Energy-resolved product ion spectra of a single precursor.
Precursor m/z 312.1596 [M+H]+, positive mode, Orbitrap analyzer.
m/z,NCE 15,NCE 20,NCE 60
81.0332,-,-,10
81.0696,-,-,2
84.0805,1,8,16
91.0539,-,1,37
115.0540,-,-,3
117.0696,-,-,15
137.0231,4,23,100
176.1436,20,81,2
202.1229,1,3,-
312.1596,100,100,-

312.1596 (C19H22NO3+) dominates at low energy and 137.0231 (C7H5O3+) at high energy.
{"fragments": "176.1436 C12H18N+; 137.0231 C7H5O3+; 117.0696 C9H9+; 91.0539 C7H7+; 84.0805 C5H10N+", "formula": "C19H21NO3", "smiles": "c1(C(=O)N2CCCCC2Cc2ccccc2)ccc(O)cc1O"}
